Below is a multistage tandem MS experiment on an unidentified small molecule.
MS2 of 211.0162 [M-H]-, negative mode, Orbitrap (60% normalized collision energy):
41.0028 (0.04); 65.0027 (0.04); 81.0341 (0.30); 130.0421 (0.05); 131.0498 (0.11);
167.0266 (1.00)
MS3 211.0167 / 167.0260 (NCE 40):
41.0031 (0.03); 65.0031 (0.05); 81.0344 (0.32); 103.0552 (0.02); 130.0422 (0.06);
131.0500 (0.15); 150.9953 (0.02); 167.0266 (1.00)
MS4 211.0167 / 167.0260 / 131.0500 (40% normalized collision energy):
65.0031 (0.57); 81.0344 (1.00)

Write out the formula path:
C10H8ClO3-, minus CO2 gives C9H8ClO-, minus ClH gives C9H7O-
1. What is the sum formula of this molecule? C10H9ClO3
2. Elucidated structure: c1c(Cl)ccc2c1CC(C(=O)O)CO2
